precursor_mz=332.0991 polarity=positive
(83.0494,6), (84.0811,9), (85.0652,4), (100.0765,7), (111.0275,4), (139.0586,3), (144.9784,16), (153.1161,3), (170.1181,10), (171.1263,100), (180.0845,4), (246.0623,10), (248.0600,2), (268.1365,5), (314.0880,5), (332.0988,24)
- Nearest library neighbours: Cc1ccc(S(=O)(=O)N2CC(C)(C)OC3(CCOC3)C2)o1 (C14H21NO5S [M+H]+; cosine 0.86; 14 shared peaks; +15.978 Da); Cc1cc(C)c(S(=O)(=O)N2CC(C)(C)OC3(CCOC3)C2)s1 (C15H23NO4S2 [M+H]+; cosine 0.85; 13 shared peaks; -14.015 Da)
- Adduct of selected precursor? [M+H]+
- Formula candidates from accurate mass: C13H21Cl2F2NO2 (+0.3 ppm), C14H21NO4S2 (+1.9 ppm), C10H20F2N3O3PS (-3.9 ppm); 68 CHNOPSFCl formulas within 10 ppm
- Formula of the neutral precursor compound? C14H21NO4S2
- Suggested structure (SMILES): Cc1csc(S(=O)(=O)N2CC(C)(C)OC3(CCOC3)C2)c1
- Instrument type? Bruker timsTOF Pro 2
- CE: 20 eV
- CCS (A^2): 173.9
